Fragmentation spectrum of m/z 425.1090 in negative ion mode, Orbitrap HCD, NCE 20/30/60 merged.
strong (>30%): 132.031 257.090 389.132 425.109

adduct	[M+Cl]-
neutral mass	390.1400
candidate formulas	C15H18N8O5 (-1.1 ppm), C10H27ClN8O2S2 (+2.3 ppm), C16H19FN8OS (+2.4 ppm), C31H18 (-3.2 ppm); 66 CHNOPSFCl formulas within 5 ppm
formula	C15H18N8O5
fragments	389.132 C15H17N8O5-; 132.031 C5H2N5-
class	Nucleosides, nucleotides, and analogues / Purine nucleosides
smiles	C1(CO)OC(n2cnc3c(N)nc(-n4cc(C(=O)NC)cn4)nc32)C(O)C1O
name	Regadenoson
